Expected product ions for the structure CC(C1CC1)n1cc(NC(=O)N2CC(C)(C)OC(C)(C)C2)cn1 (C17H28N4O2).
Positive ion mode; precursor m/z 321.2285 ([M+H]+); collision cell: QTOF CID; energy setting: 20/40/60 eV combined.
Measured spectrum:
Mass	I(rel)
321.230	29
303.219	2
253.167	100
235.156	51
178.098	11
144.139	6
126.128	54
110.036	20
109.102	2
70.066	4
69.071	5
CCS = 190.2
